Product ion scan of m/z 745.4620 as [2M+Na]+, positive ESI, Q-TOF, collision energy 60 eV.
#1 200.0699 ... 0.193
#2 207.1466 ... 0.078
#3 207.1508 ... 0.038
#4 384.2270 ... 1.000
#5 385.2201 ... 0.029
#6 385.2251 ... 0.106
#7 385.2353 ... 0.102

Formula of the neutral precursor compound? C20H31N3O3
Candidate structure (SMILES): N1(CC2CCN(C(=O)NCc3ccc(COC)cc3)CC2)CCOCC1
Assigned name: N-{[4-(methoxymethyl)phenyl]methyl}-4-[(morpholin-4-yl)methyl]piperidine-1-carboxamide
